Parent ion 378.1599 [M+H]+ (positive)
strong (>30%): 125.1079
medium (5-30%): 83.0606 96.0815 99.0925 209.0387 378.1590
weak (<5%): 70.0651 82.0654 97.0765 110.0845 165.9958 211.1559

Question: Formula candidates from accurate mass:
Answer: C17H23N5O3S (+1.2 ppm), C12H26F3N5OS2 (-1.2 ppm), C14H30ClF2N3S2 (-3.1 ppm), C11H24N9O2PS (+4.0 ppm), C10H23F3N7O3P (-6.9 ppm); 93 CHNOPSFCl formulas within 10 ppm
Question: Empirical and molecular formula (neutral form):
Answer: C17H23N5O3S
Question: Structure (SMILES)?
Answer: CC(NS(=O)(=O)c1cccc(C#N)c1)C(=O)NCC1CN2CCN1CC2
Question: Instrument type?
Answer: Bruker timsTOF Pro 2
Question: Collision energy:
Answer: 40 eV
Question: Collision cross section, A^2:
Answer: 189.9
